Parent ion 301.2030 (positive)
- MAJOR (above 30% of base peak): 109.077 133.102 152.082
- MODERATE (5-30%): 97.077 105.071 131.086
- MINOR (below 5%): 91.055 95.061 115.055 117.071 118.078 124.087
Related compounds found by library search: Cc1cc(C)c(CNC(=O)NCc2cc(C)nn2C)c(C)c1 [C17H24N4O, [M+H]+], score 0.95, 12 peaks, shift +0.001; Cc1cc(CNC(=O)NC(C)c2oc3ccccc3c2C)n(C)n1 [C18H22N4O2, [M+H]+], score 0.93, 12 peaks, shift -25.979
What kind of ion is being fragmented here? [M+H]+
Neutral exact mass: 300.1950
Formulas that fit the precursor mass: C17H24N4O (+2.4 ppm), C15H29N2O2P (-3.1 ppm), C10H21FN10 (+7.5 ppm), C14H28N4OS (-8.9 ppm); 11 CHNOPSFCl formulas within 10 ppm
MolecularFormula: C17H24N4O
Propose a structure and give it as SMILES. Cc1cc(CNC(=O)NC(C)c2cccc(C)c2C)n(C)n1
MS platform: Bruker timsTOF Pro 2
Energy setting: 40 eV
CCS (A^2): 174.9
